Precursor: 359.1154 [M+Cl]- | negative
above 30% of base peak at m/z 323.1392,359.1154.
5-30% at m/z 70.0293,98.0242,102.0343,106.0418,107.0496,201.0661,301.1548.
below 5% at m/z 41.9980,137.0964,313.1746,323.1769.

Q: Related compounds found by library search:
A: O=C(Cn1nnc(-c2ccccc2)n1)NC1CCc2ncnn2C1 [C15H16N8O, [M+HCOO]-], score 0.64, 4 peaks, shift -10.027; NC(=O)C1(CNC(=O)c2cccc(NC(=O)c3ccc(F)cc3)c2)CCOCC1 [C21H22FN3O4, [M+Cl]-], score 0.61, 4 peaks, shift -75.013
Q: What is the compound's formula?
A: C19H20N2O3
Q: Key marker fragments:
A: 41.9980 = cyanate
Q: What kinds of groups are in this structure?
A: amide; alcohol; methoxy; nitrile; benzene ring
Q: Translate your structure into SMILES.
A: COc1ccc(CC(C)(O)CNC(=O)c2cccc(C#N)c2)cc1
Q: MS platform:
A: Orbitrap ID-X
Q: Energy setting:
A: stepped or merged NCE 15/20/60
